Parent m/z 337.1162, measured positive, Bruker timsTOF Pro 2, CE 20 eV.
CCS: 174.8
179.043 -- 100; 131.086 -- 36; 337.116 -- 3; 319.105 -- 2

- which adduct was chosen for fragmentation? [M+H]+
- Identify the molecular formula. C17H15F3N2O2
- Top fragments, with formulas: 179.043 C6H6F3N2O+; 131.086 C10H11+
- Chemical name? 2-(2,3-dihydro-1H-inden-5-yl)-N-[2-oxo-5-(trifluoromethyl)-1,2-dihydropyridin-3-yl]acetamide
- Proposed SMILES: O=C(Cc1ccc2c(c1)CCC2)Nc1cc(C(F)(F)F)c[nH]c1=O
